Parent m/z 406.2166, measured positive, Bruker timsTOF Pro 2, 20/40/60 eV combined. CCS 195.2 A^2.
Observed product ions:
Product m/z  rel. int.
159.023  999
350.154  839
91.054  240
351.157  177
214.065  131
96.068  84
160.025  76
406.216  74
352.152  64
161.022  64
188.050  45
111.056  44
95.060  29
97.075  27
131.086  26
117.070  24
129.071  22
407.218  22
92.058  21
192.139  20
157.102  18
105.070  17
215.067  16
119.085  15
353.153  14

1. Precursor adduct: [M+H]+
2. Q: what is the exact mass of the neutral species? 405.2086
3. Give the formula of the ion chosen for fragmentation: C21H32N3O3S+
4. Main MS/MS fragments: 350.154 C17H24N3O3S+; 96.068 C5H8N2+; 91.054 C7H7+
5. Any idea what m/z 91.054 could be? C7H7+
6. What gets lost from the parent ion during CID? C4H8 (butene) to 350.154
7. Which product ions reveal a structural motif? 91.054 = benzyl/tropylium
8. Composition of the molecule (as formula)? C21H31N3O3S
9. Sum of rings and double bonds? 8
10. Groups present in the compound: sulfonamide, benzene ring, pyrazole
11. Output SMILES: Cc1nn(C(C)(C)C)c(C)c1S(=O)(=O)N1CC(OCCCc2ccccc2)C1
